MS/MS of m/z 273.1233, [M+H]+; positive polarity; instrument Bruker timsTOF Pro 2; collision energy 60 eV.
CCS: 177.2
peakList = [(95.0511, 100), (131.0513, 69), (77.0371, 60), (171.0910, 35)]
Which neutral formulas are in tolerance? C15H16N2O3 (-0.3 ppm), C7H20N4O5S (+2.1 ppm), C10H16F4N2O2 (+4.5 ppm), C13H15F3N2O (+8.7 ppm); 27 CHNOPSFCl formulas within 10 ppm. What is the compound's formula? C15H16N2O3. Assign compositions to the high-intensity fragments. 95.0511 C6H7O+; 77.0371 C6H5+. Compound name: 3-{[3-(furan-2-yl)propanamido]methyl}benzamide. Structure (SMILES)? o1cccc1CCC(=O)NCc1cccc(C(N)=O)c1.
